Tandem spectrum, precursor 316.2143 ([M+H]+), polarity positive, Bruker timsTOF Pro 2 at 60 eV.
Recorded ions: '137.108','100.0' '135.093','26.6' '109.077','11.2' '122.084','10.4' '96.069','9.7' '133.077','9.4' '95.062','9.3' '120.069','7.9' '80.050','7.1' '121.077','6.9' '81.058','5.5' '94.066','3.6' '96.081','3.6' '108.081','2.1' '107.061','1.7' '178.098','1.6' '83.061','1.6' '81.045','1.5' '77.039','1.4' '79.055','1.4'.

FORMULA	C17H25N5O
NAME	N-{2-methyl-5H,6H,7H,8H-imidazo[1,2-a]pyridin-6-yl}-2-(1,3,5-trimethyl-1H-pyrazol-4-yl)propanamide
SMILES	Cc1cn2c(n1)CCC(NC(=O)C(C)c1c(C)nn(C)c1C)C2
